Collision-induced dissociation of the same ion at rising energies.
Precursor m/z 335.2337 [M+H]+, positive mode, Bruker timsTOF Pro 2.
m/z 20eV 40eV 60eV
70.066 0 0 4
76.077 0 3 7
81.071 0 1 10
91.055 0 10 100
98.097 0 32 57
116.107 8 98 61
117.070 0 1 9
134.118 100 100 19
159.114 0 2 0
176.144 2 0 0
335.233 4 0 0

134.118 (C6H16NO2+) rules the low-energy spectrum, and 91.055 (C7H7+) rules the high-energy one.
fragments: 134.118 C6H16NO2+; 116.107 C6H14NO+; 98.097 C6H12N+; 91.055 C7H7+; 81.071 C6H9+
formula: C19H30N2O3
smiles: CC(O)CN(C(=O)NC1CCC(c2ccccc2)CC1)C(C)CO
